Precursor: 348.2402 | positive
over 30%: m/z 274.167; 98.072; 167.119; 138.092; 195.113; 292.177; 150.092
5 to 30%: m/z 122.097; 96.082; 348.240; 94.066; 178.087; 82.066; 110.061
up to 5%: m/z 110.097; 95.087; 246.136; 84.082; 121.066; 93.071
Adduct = [M+H]+
Formula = C18H29N5O2
Precursor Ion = C18H30N5O2+
Smiles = Cc1cc(NC(=O)CNC2CCC(=O)NC23CCC3)n(C(C)(C)C)n1
Name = N-(1-tert-butyl-3-methyl-1H-pyrazol-5-yl)-2-({6-oxo-5-azaspiro[3.5]nonan-9-yl}amino)acetamide
Instrument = Bruker timsTOF Pro 2
Collision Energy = stepped 20/40/60 eV
Ccs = 184.8
